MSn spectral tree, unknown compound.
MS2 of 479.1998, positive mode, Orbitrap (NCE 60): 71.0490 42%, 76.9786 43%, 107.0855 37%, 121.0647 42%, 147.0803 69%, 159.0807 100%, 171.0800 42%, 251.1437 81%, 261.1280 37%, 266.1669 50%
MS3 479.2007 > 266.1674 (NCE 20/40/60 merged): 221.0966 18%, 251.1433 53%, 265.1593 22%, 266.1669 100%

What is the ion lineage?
C26H33ClFO5+ -(C10H10ClO3)-> C16H23FO2+
{"adduct": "[M+H]+", "formula": "C26H32ClFO5", "name": "clobetasone butyrate", "smiles": "C12(C)C=CC(=O)C=C1CCC1C3CC(C)C(OC(=O)CCC)(C(=O)CCl)C3(C)CC(=O)C12F"}
